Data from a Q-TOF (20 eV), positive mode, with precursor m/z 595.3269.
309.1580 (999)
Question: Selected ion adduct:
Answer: [2M+Na]+
Question: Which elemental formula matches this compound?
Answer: C17H22N2O2
Question: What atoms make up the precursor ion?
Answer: C34H44N4NaO4+
Question: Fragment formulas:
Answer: 309.1580 C17H22N2NaO2+
